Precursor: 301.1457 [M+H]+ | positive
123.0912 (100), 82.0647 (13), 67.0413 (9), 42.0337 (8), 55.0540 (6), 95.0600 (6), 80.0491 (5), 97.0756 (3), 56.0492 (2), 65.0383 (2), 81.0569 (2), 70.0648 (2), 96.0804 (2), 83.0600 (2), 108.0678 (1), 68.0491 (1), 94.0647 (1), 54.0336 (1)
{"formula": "C16H17FN4O", "fragments": "123.0912 C7H11N2+, 95.0600 C5H7N2+, 80.0491 C5H6N+", "smiles": "Cc1cc(C)n(C(C)c2nc(-c3ccc(F)c(C)c3)no2)n1", "instrument": "Orbitrap ID-X", "collision_energy": "NCE 60%"}
